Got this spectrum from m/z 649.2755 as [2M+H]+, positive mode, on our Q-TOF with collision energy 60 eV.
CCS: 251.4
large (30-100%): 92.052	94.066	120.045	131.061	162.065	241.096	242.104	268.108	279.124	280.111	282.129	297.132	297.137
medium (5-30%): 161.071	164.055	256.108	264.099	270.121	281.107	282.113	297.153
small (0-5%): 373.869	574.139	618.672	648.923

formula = C16H16N6O2
rdbe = 12
groups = amide, methoxy, benzene ring, pyridine
smiles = COc1ccc(NC(=O)c2ccc(C)nc2)cc1-n1nnnc1C
